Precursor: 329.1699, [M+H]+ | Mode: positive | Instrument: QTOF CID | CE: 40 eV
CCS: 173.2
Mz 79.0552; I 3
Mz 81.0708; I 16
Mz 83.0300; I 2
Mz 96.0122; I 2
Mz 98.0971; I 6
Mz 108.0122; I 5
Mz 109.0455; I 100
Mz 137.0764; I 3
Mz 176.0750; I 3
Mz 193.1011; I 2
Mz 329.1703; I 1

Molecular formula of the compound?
C16H25FN2O2S
SMILES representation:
CC(Cc1ccccc1F)NCC1CCCC1NS(C)(=O)=O
